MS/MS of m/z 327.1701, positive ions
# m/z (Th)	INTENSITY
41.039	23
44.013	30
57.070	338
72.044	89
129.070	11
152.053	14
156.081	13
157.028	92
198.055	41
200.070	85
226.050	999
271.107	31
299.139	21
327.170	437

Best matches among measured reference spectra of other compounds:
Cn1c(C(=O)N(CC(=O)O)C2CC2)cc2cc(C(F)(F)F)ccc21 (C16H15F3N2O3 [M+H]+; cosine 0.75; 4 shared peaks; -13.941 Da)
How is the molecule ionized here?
[M+H]+
Formula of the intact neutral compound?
C19H22N2O3
Major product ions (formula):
226.050 C13H8NO3+; 72.044 C3H6NO+; 57.070 C4H9+
Name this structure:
N-BUTYL-N-ETHYL-1-METHYL-4-OXO-1H,4H-CHROMENO[4,3-B]PYRROLE-2-CARBOXAMIDE
Structure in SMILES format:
CCCCN(CC)C(=O)c1cc2c(=O)oc3ccccc3c2n1C
MS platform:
Orbitrap ID-X
Energy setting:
NCE 45%
